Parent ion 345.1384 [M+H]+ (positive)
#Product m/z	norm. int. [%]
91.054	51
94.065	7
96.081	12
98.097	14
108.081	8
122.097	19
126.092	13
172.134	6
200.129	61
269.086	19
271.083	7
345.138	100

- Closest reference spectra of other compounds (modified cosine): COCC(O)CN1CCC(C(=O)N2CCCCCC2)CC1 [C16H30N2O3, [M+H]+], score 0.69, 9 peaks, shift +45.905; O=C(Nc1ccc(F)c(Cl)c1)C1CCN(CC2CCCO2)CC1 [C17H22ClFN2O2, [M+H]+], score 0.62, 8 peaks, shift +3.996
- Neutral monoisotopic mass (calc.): 344.1303
- What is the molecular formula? C16H22ClFN2O3
- Any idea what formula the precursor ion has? C16H23ClFN2O3+
- MS2 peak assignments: 269.086 C13H15ClFN2O+, 200.129 C10H18NO3+, 126.092 C7H12NO+, 122.097 C8H12N+, 98.097 C6H12N+
- Canonical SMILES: COCC(O)CN1CCC(C(=O)Nc2ccc(F)c(Cl)c2)CC1
- Which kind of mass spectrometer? Bruker timsTOF Pro 2
- CE: stepped 20/40/60 eV
- CCS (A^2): 182.6
